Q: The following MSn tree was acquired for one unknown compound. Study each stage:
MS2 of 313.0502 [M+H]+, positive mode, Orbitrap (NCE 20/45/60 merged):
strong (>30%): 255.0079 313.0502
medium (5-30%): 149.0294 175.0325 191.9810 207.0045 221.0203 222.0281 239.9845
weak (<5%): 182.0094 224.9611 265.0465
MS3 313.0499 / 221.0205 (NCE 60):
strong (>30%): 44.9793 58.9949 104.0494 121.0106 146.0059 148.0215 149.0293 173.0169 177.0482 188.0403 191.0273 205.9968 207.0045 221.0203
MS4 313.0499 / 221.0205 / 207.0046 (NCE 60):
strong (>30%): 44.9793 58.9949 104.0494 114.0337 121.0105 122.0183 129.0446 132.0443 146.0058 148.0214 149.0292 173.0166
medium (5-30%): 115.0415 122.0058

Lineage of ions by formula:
C13H17N2OS3+, minus C3H8OS gives C10H9N2S2+, minus CH2 gives C9H7N2S2+
{"formula": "C13H16N2OS3", "smiles": "n1c(SC)nc2sc3c(c2c1SC)CC(C)(C)OC3"}
